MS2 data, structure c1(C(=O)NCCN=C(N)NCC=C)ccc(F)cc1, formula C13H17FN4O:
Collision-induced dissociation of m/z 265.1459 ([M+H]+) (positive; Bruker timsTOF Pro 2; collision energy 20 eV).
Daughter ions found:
     Ion m/z    INTENSITY          ion
--------------------------------------
     166.067          100     C9H9FNO+
     265.147           49  C13H18FN4O+
     248.120           19  C13H15FN3O+
     183.094           11
     208.089           10  C10H11FN3O+
     100.088           10     C4H10N3+
     123.025            9      C7H4FO+
     162.072            3
CCS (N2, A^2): 164.4
